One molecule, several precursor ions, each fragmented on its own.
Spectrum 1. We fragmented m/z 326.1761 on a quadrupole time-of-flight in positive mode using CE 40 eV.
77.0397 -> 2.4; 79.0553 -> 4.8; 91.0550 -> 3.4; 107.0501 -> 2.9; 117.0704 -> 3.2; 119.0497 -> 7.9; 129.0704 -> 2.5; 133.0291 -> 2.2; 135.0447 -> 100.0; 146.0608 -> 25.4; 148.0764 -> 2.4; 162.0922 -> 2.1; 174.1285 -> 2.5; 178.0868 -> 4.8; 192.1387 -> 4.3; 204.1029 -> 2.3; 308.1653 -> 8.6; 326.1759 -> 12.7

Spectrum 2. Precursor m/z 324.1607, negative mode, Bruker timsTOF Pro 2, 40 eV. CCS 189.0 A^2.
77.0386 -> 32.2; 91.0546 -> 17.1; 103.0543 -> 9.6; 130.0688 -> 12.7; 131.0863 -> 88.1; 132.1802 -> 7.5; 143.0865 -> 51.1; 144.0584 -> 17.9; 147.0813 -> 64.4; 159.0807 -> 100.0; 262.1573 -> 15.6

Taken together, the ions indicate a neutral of 325.1688 from 326.1761 as [M+H]+; 325.1680 from 324.1607 as [M-H]-.
What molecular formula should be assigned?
C20H23NO3
Peak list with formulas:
from the [M-H]- precursor, 159.0807 C11H11O-, 147.0813 C10H11O-, 143.0865 C11H11-, 131.0863 C10H11-, 77.0386 C6H5-
Proposed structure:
O=C(O)c1ccccc1CN1CCC(c2ccccc2)C(CO)C1
